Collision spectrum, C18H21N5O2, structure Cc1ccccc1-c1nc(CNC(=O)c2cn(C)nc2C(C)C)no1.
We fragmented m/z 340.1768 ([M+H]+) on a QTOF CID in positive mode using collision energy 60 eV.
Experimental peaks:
82.029 47
82.065 10
83.061 42
91.054 28
92.050 19
95.061 40
106.066 19
108.068 10
109.040 84
115.054 11
116.062 11
123.056 100
123.092 26
133.076 30
143.073 16
151.087 50
Ion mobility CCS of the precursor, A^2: 195.6
